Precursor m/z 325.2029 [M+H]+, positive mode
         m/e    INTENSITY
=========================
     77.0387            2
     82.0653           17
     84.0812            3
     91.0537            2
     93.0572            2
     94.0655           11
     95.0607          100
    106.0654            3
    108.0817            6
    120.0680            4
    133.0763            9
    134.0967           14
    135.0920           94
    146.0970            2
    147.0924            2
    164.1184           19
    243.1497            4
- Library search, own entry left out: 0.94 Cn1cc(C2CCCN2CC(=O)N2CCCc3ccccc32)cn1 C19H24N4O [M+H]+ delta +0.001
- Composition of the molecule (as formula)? C19H24N4O
- Translate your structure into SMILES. CC1Cc2ccccc2N1C(=O)CN1CCCC1c1cnn(C)c1
- Instrument: Bruker timsTOF Pro 2
- Energy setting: 40 eV
- CCS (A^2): 178.8
